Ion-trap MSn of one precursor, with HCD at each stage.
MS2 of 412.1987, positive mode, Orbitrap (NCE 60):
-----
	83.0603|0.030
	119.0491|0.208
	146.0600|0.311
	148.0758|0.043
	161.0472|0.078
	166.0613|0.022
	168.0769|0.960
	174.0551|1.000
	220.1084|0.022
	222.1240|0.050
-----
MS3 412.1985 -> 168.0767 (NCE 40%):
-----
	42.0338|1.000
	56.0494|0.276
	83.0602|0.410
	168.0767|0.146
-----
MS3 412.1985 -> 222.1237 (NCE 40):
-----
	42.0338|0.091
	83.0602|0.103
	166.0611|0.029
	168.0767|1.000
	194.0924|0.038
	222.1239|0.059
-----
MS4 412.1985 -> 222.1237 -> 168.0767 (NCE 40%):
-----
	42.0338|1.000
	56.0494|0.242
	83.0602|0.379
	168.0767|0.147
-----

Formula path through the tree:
C21H26N5O4+ -(C14H16N2O2)-> C7H10N3O2+
C21H26N5O4+ -(C10H10N2O2)-> C11H16N3O2+ -(C4H6)-> C7H10N3O2+
Adduct: [M+H]+
Formula: C21H25N5O4
Smiles: COc1ccc2cc(C(=O)NC3CCN(c4cn(C)c(=O)n(C)c4=O)CC3)[nH]c2c1
